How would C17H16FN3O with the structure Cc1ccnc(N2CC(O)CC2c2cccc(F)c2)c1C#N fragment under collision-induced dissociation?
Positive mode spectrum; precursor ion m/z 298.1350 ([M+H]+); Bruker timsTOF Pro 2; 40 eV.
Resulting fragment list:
mz 121.077 intens 50
mz 127.055 intens 36
mz 134.072 intens 55
mz 146.053 intens 34 "C10H7F+"
mz 147.067 intens 96 "C9H9NO+"
mz 148.087 intens 100 "C8H10N3+"
mz 171.080 intens 40
mz 176.083 intens 53 "C9H10N3O+"
Ion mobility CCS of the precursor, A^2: 167.9
